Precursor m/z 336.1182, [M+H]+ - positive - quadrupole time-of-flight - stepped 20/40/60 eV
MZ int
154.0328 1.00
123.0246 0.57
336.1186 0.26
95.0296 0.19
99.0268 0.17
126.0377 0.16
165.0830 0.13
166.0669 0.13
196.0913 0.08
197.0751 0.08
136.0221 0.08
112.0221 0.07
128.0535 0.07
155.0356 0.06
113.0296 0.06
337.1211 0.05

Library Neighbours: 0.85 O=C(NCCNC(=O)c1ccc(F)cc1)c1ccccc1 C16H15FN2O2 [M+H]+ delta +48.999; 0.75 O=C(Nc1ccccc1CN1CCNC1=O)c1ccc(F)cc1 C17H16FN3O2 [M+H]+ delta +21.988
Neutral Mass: 335.1104
Formula: C16H18FN3O2S
Groups: amide; benzene ring; thiazole; aryl fluoride
Smiles: c1(F)ccc(C(=O)NCCNC(=O)c2scnc2C(C)C)cc1
Name: 4-fluoro-N-(2-{[4-(propan-2-yl)-1,3-thiazol-5-yl]formamido}ethyl)benzamide
